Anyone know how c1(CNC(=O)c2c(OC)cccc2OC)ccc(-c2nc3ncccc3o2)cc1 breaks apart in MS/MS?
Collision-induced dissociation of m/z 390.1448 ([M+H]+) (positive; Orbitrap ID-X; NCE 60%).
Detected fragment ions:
strong (>30%): 165.054 [C9H9O3+] 209.071 [C13H9N2O+] 224.082 [C13H10N3O+]
medium (5-30%): 122.036 150.031 151.038 [C8H7O3+] 225.089
weak (<5%): 210.078 [C13H10N2O+]
